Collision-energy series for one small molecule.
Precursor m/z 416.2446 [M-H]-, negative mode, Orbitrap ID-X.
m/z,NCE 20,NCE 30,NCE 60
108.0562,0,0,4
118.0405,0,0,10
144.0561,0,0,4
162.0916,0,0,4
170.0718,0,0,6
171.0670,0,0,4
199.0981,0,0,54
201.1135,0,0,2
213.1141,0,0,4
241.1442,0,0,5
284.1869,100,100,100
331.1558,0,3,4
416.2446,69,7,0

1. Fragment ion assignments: 284.1869 C16H22N5-; 199.0981 C11H11N4-
2. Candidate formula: C25H31N5O
3. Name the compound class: Piperidines
4. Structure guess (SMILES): c1ccccc1CCC(=O)N1CCCC2(C1)Nc1cccnc1N=C2NC1CCCC1
